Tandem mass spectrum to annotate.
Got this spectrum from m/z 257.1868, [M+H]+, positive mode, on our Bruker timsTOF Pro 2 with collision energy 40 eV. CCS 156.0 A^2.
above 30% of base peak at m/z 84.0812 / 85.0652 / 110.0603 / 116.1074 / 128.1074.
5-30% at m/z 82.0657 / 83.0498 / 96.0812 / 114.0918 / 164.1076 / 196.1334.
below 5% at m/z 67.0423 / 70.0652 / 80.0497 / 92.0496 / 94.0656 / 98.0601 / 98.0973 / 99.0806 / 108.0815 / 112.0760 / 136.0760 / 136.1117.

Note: [M+H]+ assumed; M = 257.1868 - 1.0073 = 256.1795 Da.
Formula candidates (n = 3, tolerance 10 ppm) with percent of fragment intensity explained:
C13H24N2O3 +3.2 ppm, 96%
C11H21FN6 -6.4 ppm, 29%
C13H24F4 -7.4 ppm, 0%
m/z 196.1334 -> C11H18NO2+ (from C13H24N2O3); no match within C11H21FN6.
Formula C13H24N2O3 matches the most product ion signal (+3.2 ppm, 3 rings plus double bonds).
Fragment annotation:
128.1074 C7H14NO+, loss of C6H11NO2
116.1074 C6H14NO+, loss of C7H11NO2
110.0603 C6H8NO+, loss of C7H17NO2
85.0652 C5H9O+, loss of C8H16N2O2
84.0812 C5H10N+, loss of C8H15NO3; tetrahydropyridinium (piperidine type)
Spectrum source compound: C1CC(OC)(C(=O)N2CCCC(OC)C2)CCN1, C13H24N2O3.
